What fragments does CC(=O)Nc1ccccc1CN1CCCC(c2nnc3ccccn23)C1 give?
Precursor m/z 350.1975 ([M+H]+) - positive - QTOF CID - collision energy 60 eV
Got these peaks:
77.039 : 6; 94.053 : 7; 106.066 : 100; 132.056 : 6; 133.064 : 11; 146.072 : 8; 174.103 : 70; 203.131 : 8
CCS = 188.0
